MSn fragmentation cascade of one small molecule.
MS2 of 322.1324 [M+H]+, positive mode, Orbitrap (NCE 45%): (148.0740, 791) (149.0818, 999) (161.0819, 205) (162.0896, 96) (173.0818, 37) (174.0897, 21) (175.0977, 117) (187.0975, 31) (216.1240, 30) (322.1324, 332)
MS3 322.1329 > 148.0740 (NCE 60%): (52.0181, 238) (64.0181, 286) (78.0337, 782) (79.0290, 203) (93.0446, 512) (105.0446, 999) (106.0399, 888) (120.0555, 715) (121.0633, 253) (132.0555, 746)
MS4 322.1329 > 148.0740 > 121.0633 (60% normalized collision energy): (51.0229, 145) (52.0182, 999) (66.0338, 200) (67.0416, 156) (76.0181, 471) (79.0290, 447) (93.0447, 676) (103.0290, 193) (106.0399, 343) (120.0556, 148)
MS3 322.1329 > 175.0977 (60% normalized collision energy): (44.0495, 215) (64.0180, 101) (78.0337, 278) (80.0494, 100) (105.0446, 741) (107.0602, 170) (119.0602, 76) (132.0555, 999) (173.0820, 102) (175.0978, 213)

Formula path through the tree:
C14H20N5O2S+ -(C7H12NO2S)-> C7H8N4+ -(CHN)-> C6H7N3+
C14H20N5O2S+ -(C5H9NO2S)-> C9H11N4+
Provide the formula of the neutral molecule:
C14H19N5O2S
Give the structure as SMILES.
Cn1ccc2c(N3CCN(S(=O)(=O)C4CC4)CC3)ncnc21
